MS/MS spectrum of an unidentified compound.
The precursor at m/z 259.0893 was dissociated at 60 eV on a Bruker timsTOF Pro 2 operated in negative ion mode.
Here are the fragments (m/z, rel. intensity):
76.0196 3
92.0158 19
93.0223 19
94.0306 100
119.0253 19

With [M-H]- as the ion type, we get M = 259.0893 + 1.0073 = 260.0966.
Of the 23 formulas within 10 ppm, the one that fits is C14H13FN2O2 (+1.8 ppm, RDBE 9).
Given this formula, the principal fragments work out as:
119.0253 C6H3N2O-, loss of C8H9FO
93.0223 C5H3NO-, loss of C9H9FNO
76.0196 C5H2N-, loss of C9H10FNO2
Substructure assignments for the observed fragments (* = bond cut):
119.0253 *NC(=O)c1cccnc1*
93.0223 *c1cccnc1O
76.0196 *c1cccnc1*
Assigned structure O=C(NCCc1ccc(F)cc1)c1cccnc1O; molecular formula C14H13FN2O2.
